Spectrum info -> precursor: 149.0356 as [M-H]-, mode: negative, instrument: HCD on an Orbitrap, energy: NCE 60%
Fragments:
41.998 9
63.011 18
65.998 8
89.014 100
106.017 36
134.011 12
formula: C7H6N2O2
name: 3-Pyridinecarbonitrile, 1,2-dihydro-4-methoxy-2-oxo-
smiles: COc1cc[nH]c(=O)c1C#N
